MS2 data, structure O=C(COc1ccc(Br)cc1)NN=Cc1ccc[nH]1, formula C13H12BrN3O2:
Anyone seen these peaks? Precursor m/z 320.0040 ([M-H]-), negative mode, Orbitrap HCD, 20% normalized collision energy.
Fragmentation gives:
**tall (> 30 %)** 170.9442 [C6H4BrO-]
**medium (5–30 %)** 148.0509 [C7H6N3O-], 227.9657 [C8H7BrNO2-], 261.9974, 320.0030 [C13H11BrN3O2-]
**short (≤ 5 %)** 96.0449, 108.0561 [C5H6N3-], 169.9603
